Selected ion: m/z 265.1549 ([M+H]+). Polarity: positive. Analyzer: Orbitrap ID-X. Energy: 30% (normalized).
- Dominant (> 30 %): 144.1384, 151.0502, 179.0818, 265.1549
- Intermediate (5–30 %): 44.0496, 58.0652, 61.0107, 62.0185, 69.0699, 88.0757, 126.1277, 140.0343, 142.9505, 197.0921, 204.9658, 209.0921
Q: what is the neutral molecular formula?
C14H20N2O3
Putative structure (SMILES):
CC(C)C1CN(C(=O)c2ncccc2O)CCCO1
